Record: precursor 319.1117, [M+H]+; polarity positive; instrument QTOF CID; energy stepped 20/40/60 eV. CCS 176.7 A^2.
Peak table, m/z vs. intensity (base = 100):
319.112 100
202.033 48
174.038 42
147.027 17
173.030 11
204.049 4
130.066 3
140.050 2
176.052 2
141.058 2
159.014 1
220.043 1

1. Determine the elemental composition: C16H18N2O3S
2. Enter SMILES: Cc1nc(-c2ccsc2)ccc1C(=O)N1CC(O)CC1CO
